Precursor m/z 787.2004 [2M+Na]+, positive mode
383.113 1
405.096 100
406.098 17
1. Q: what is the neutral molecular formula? C17H14F4N4O2
2. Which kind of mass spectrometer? Bruker timsTOF Pro 2
3. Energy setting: 20/40/60 eV combined
4. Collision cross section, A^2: 261.1
